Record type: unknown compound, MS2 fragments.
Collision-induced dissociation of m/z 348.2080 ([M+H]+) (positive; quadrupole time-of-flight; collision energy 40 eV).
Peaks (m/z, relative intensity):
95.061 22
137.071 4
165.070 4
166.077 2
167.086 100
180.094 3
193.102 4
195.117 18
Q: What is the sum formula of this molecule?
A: C22H25N3O
Q: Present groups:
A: amide; benzene ring; pyrazole
Q: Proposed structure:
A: CC(Cc1ccc(-c2ccccc2)cc1)NC(=O)CCc1cnn(C)c1
Q: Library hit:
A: N-(1-{[1,1'-biphenyl]-4-yl}propan-2-yl)-3-(1-methyl-1H-pyrazol-4-yl)propanamide
